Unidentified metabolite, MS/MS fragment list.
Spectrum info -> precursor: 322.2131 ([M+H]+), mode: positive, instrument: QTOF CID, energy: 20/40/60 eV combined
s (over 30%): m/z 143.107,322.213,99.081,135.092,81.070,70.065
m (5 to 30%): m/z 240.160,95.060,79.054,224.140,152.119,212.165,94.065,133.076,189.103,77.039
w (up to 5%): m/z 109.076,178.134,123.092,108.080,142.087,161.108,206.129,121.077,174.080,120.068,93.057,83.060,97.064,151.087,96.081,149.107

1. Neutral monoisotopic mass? 321.2052
2. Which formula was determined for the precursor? C17H28N3O3+
3. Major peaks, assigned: 143.107 C8H15O2+, 135.092 C8H11N2+, 99.081 C6H11O+, 81.070 C6H9+, 70.065 C4H8N+
4. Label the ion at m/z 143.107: C8H15O2+
5. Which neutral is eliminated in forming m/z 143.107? C9H13N3O
6. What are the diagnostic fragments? 70.065 = pyrrolinium (proline/pyrrolidine immonium)
7. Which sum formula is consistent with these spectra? C17H27N3O3
8. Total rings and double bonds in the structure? 6
9. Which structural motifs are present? amide, pyrrolidine, pyrazole
10. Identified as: 1-[2-(1-methyl-1H-pyrazol-4-yl)pyrrolidin-1-yl]-2-[(oxan-2-yl)methoxy]propan-1-one
11. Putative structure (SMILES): CC(OCC1CCCCO1)C(=O)N1CCCC1c1cnn(C)c1
